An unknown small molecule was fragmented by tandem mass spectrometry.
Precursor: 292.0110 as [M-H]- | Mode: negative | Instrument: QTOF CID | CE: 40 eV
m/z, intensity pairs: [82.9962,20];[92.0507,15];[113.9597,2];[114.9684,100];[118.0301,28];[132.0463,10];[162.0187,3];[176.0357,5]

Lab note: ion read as [M-H]-, so M = 292.0110 + 1.0073 = 293.0183 Da.
Got 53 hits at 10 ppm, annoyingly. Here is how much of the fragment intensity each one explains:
C13H11NO3S2 +0.8 ppm, 100%
C10H12FNO4S2 -3.1 ppm, 100%
C8H12ClN5OS2 +3.7 ppm, 100%
C8H6F3N5O2S -3.9 ppm, 100%
C7H12N5O2PS2 +4.3 ppm, 100%
Rather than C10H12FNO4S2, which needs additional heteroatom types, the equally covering C13H11NO3S2 is selected (+0.8 ppm, RDBE 9).
Which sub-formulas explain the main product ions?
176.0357 C9H6NO3-, loss of C4H4S2
132.0463 C8H6NO-, loss of C5H4O2S2
118.0301 C7H4NO-, loss of C6H6O2S2
114.9684 C4H3S2-, loss of C9H7NO3
92.0507 C6H6N-, loss of C7H4O3S2
82.9962 C4H3S-, loss of C9H7NO3S
Which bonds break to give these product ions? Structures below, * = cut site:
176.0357 *CC(=O)Nc1ccc(C(=O)O)cc1
132.0463 *CC(=O)Nc1ccc(*)cc1
114.9684 *Sc1cccs1
92.0507 *Nc1ccc(*)cc1
Taken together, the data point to O=C(CSc1cccs1)Nc1ccc(C(=O)O)cc1 (C13H11NO3S2).
Isomeric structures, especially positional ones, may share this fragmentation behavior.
